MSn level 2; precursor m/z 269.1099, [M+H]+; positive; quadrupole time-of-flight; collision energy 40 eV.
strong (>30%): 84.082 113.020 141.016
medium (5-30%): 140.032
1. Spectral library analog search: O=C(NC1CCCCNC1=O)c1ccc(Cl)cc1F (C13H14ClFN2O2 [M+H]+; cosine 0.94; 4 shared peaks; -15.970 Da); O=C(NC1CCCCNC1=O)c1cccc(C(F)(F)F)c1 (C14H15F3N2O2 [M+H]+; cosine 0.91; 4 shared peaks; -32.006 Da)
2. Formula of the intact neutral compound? C13H14F2N2O2
3. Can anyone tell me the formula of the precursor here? C13H15F2N2O2+
4. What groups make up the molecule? amide, lactam, benzene ring, aryl fluoride
5. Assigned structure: O=C(NC1CCCCNC1=O)c1cc(F)ccc1F
